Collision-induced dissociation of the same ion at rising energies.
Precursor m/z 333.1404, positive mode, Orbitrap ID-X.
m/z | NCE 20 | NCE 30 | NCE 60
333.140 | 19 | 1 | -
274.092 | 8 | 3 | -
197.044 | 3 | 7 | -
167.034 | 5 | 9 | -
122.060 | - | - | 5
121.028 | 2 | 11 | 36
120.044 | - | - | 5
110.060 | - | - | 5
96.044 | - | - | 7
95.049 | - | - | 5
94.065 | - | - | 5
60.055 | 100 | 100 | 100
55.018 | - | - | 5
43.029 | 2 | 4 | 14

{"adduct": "[M+H]+", "fragments": "60.055 CH6N3+, 43.029 CH3N2+", "formula": "C12H20N4O7", "smiles": "CC(=O)NC1C(N=C(N)N)C=C(C(=O)O)OC1C(O)C(O)CO", "name": "Zanamivir"}
